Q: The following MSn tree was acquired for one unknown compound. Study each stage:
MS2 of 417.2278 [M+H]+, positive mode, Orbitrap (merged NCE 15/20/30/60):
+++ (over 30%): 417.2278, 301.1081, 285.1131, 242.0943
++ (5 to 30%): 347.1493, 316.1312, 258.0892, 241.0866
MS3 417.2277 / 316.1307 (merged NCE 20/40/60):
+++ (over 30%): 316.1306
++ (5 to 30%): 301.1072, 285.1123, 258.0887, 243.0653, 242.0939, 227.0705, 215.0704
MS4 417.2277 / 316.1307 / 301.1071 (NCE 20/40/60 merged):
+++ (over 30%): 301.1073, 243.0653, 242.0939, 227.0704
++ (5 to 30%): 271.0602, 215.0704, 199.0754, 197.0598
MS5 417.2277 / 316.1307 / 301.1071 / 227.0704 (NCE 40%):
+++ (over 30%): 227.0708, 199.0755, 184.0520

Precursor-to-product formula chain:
C24H33O6+, minus C6H13O gives C18H20O5+, minus CH3 gives C17H17O5+
Formula	C24H32O6
Class	Phenylpropanoids and polyketides > Tannins > Hydrolyzable tannins
Name	schisandrin A
Smiles	COc1cc2c(c(OC)c1OC)-c1c(cc(OC)c(OC)c1OC)CC(C)C(C)C2
Main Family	Schisandraceae
